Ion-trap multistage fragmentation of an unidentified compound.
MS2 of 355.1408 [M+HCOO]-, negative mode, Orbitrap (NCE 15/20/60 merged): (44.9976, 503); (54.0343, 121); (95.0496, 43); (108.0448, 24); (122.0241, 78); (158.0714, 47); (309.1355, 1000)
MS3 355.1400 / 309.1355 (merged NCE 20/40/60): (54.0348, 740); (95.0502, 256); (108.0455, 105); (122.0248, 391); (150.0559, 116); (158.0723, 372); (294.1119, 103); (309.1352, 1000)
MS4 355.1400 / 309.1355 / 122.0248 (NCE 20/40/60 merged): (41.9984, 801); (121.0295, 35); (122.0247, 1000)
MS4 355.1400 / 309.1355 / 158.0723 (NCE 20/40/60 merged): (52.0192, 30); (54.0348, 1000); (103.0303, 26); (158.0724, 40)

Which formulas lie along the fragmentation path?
C18H19N4O4-, minus CH2O2 gives C17H17N4O2-, minus C11H13N3 gives C6H4NO2-
C18H19N4O4-, minus CH2O2 gives C17H17N4O2-, minus C8H9NO2 gives C9H8N3-
Formula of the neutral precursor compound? C17H18N4O2
Please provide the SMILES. Cc1cc(C(=O)NCc2cc(-c3ccncc3)nn2C)c(C)o1
